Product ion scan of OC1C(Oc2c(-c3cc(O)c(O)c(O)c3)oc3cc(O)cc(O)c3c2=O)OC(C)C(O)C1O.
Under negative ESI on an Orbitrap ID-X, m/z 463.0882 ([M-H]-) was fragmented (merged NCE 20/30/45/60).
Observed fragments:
**minor** 137.024
**intermediate** 151.003 [C7H3O4-] / 178.998 / 214.026 [C12H6O4-] / 242.021 [C13H6O5-] / 259.023 [C13H7O6-] / 270.016 [C14H6O6-] / 287.018 [C14H7O7-] / 317.028 [C15H9O8-] / 463.086 [C21H19O12-]
**dominant** 271.023 [C14H7O6-] / 316.020 [C15H8O8-]
